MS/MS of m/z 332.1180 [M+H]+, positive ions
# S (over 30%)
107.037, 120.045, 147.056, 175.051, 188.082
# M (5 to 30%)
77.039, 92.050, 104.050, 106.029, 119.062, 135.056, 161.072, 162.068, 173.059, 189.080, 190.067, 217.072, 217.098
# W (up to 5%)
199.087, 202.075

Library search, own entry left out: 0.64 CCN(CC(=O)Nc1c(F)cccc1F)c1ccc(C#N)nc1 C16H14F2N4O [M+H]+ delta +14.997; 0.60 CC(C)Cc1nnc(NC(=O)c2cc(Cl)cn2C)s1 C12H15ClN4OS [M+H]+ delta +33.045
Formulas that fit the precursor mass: C15H17N5O2S (+1.3 ppm), C14H19ClFN3O3 (+2.5 ppm), C11H25NO6S2 (-4.9 ppm), C10H17F4N5OS (+5.2 ppm); 58 CHNOPSFCl formulas within 10 ppm
What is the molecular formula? C15H17N5O2S
Canonical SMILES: CCCc1noc2nc(CC)cc(C(=O)N(C)c3nncs3)c12
Instrument: Bruker timsTOF Pro 2
Which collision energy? 40 eV
CCS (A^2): 173.1
